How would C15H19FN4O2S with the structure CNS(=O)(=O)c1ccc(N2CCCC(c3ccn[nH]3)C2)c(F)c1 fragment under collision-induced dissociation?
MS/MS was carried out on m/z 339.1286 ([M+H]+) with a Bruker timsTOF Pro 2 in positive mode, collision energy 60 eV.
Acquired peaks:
m/z 137.0645 intensidad 100, m/z 123.0490 intensidad 48,
m/z 163.0804 intensidad 42, m/z 81.0463 intensidad 31,
m/z 179.0755 intensidad 27, m/z 217.0448 intensidad 20,
m/z 180.0822 intensidad 15, m/z 122.0409 intensidad 14
Collision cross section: 177.9
